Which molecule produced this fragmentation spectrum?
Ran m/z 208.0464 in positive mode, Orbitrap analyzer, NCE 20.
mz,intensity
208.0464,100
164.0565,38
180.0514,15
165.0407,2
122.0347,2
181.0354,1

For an [M+H]+ ion, the uncharged species has mass 208.0464 - 1.0073 = 207.0391 Da.
We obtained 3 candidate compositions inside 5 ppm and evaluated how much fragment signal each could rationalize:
C5H7F2N5S +0.5 ppm, 2%
C7H5N5O3 -0.6 ppm, 100%
C7H13NO2S2 +1.7 ppm, 94%
The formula C7H5N5O3 best accounts for the observed fragments, at -0.6 ppm and RDBE 8.
With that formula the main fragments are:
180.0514 C6H6N5O2+, loss of carbon monoxide (CO)
164.0565 C6H6N5O+, loss of carbon dioxide (CO2)
Cleaved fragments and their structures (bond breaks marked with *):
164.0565 *c1cnc2[nH]c(N)nc(=O)c2n1
Biosynthetic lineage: Alkaloids / Pseudoalkaloids / pteridine alkaloids
Reported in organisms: Capsicum annuum
The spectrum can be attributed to pterin-6-carboxylic acid, C7H5N5O3, Nc1nc(=O)c2nc(C(=O)O)cnc2[nH]1.
